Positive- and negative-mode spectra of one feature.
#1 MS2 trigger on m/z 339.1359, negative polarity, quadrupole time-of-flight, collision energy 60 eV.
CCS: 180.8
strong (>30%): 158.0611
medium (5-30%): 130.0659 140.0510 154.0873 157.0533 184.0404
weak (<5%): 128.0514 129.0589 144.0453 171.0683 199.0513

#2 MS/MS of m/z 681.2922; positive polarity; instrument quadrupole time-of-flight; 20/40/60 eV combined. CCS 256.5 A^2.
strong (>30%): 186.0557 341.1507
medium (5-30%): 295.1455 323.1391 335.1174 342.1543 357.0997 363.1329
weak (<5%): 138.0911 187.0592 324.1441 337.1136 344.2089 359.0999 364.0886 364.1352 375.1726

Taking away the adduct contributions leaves 340.1432 from 339.1359 as [M-H]-; 340.1425 from 681.2922 as [2M+H]+.
formula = C19H20N2O4
fragments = from the [M-H]- precursor, 158.0611 C10H8NO-, 157.0533 C10H7NO-, 154.0873 C8H12NO2-, 140.0510 C10H6N-, 130.0659 C9H8N-
smiles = Cc1c(C(=O)N2CC3CCCC3(C(=O)O)C2)c(O)nc2ccccc12
name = (3aS,6aR)-2-(2-hydroxy-4-methylquinoline-3-carbonyl)-octahydrocyclopenta[c]pyrrole-3a-carboxylic acid
